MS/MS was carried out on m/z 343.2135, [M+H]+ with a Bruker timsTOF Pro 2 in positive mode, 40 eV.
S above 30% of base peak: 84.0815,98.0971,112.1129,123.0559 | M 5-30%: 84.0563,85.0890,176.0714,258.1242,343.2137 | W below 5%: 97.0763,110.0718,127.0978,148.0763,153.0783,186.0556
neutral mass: 342.2056
precursor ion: C19H27N4O2+
fragments: 123.0559 C6H7N2O+, 112.1129 C7H14N+, 84.0815 C5H10N+
formula: C19H26N4O2
smiles: Cc1nn(C)cc1C(=O)Nc1ccc(OCCN2CCC(C)C2)cc1
